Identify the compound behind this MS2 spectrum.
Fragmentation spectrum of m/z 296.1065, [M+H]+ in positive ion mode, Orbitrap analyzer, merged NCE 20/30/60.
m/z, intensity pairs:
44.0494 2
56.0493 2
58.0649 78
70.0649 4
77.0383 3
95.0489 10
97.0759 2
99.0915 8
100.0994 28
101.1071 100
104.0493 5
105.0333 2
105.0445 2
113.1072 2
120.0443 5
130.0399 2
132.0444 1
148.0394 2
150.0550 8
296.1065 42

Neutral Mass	295.0991
Precursor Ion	C13H18N3O3S+
Fragments	120.0443 C7H6NO+, 104.0493 C7H6N+, 101.1071 C5H13N2+, 100.0994 C5H12N2+, 99.0915 C5H11N2+, 70.0649 C4H8N+, 58.0649 C3H8N+
Diagnostic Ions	77.0383 = phenyl
Formula	C13H17N3O3S
Rdbe	7
Groups	tertiary amine, sulfonamide, benzene ring, piperazine
Smiles	CN1CCN(S(=O)(=O)Cc2noc3ccccc23)CC1
